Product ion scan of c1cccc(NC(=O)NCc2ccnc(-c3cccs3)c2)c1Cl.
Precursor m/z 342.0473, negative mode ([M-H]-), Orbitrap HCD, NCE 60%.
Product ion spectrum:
peak	peak_mz	I	annotation
1	41.998	2	CNO-
2	90.034	20	C6H4N-
3	126.011	100	C6H5ClN-
4	160.022	6
5	175.033	3
